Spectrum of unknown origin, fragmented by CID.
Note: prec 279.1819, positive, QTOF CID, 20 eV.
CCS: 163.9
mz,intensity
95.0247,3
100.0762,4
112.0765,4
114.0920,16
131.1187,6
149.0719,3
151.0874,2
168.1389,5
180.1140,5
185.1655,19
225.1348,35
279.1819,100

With [M+H]+ as the ion type, we get M = 279.1819 - 1.0073 = 278.1746.
Got 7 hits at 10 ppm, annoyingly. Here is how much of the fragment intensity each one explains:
C14H22N4O2 +1.2 ppm, 100%
C11H23FN4O3 -2.9 ppm, 52%
C9H23ClN8 +4.3 ppm, 71%
Evidence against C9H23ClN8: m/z 131.1187 is matched only by C6H15N2O+ from C14H22N4O2.
Assigned: C14H22N4O2; ppm error +1.2; rings + double bonds 6.
Sub-formulas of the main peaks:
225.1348 C10H17N4O2+, loss of C4H6
185.1655 C10H21N2O+, loss of C4H2N2O
168.1389 C10H18NO+, loss of C4H5N3O
131.1187 C6H15N2O+, loss of C8H8N2O
114.0920 C6H12NO+, loss of C8H11N3O
Best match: O=C(c1cn[nH]c1)N(CC1CC1)CC1CN(C)CCO1 [C14H22N4O2]
